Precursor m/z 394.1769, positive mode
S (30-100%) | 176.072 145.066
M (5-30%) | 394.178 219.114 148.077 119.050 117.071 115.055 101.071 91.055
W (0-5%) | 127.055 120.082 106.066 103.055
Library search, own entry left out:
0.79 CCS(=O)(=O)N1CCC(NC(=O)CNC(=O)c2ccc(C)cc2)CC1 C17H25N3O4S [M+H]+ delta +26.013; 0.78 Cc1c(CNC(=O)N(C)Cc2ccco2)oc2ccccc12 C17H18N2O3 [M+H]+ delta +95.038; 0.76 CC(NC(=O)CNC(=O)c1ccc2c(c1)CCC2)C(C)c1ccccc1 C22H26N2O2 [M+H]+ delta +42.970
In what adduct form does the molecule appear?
[M+H]+
Mass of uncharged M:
393.1689
What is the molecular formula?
C22H23N3O4
Any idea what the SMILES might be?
CC(NC(=O)N(C)C(C)c1cc2ccccc2o1)c1ccc2c(c1)NC(=O)CO2
MS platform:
Bruker timsTOF Pro 2
CE:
20/40/60 eV combined
CCS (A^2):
193.2
